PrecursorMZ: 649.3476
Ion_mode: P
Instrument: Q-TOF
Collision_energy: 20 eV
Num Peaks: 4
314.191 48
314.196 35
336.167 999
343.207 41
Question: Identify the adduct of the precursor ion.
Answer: [2M+Na]+
Question: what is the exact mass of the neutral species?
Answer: 313.1790
Question: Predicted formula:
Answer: C18H23N3O2
